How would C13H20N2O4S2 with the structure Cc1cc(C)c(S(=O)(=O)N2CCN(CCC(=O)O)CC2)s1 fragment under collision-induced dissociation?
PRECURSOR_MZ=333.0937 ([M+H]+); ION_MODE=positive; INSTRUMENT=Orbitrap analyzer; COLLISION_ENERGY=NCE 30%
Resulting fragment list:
m/z 57.057 = 3 = C3H7N+ / 58.065 = 6 = C3H8N+ / 70.065 = 4 = C4H8N+ / 97.076 = 7 = C5H9N2+ / 99.092 = 30 = C5H11N2+ / 111.026 = 4 = C6H7S+ / 113.107 = 13 = C6H13N2+ / 115.063 = 16 = C5H9NO2+ / 116.071 = 8 = C5H10NO2+ / 125.042 = 32 / 127.021 = 3 / 155.081 = 2 = C7H11N2O2+ / 157.097 = 5 = C7H13N2O2+ / 158.105 = 5 = C7H14N2O2+ / 174.988 = 15 = C6H7O2S2+ / 179.049 = 8 = C5H11N2O3S+ / 221.059 = 4 = C7H13N2O4S+ / 273.073 = 100 = C11H17N2O2S2+ / 333.094 = 12 = C13H21N2O4S2+
